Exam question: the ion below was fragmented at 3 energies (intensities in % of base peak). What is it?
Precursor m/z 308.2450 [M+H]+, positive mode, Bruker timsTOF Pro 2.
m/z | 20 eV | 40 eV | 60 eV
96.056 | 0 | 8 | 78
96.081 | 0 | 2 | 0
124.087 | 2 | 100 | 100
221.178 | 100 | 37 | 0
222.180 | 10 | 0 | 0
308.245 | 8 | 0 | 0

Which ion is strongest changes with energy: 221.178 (C12H21N4+) at the low end, 124.087 (C6H10N3+) at the high end.
fragments: 221.178 C12H21N4+, 124.087 C6H10N3+, 96.056 C4H6N3+
formula: C16H29N5O
smiles: CCn1nc(C)c(CN2CCCC(N3CCOCC3)CC2)n1
